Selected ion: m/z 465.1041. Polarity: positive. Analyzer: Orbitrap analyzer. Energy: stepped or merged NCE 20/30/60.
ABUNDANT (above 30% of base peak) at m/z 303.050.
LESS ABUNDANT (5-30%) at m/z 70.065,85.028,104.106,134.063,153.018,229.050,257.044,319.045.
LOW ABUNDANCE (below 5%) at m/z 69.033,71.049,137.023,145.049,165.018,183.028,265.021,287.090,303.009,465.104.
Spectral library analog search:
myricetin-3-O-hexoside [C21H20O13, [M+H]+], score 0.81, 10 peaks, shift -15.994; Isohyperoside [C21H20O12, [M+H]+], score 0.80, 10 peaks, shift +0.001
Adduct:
[M+H]+
Candidate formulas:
C11H22Cl2F4N6O5 (+0.7 ppm), C16H22F5N2O4PS (+2.2 ppm), C28H17ClF4 (+2.9 ppm), C21H20O12 (+2.9 ppm); 202 CHNOPSFCl formulas within 5 ppm
Chemical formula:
C21H20O12
Are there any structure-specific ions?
153.018 = flavonoid A-ring RDA ion (1,3A+)
Based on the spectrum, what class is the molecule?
Phenylpropanoids and polyketides > Flavonoids > Flavonoid glycosides
Which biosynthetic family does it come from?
Shikimates and Phenylpropanoids; Flavonoids
Title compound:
Spiraeoside
Elucidated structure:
O=c1c(O)c(-c2ccc(OC3OC(CO)C(O)C(O)C3O)c(O)c2)oc2cc(O)cc(O)c12
Occurs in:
Allium cepa, Filipendula ulmaria, Pseudognaphalium affine, among others
